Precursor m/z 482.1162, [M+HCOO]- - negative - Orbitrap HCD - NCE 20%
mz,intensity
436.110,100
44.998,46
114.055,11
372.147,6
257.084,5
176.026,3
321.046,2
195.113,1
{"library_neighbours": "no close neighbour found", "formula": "C20H24ClN3O4S", "fragments": "436.110 C20H23ClN3O4S-; 372.147 C20H23ClN3O2-; 114.055 C5H8NO2-", "smiles": "C1CN(C2=NS(=O)(=O)C(c3cccc(Cl)c3)=C2C)CCC1NC(=O)C1CCCO1", "name": "N-{1-[5-(3-CHLOROPHENYL)-4-METHYL-1,1-DIOXIDO-3-ISOTHIAZOLYL]-4-PIPERIDINYL}TETRAHYDRO-2-FURANCARBOXAMIDE"}
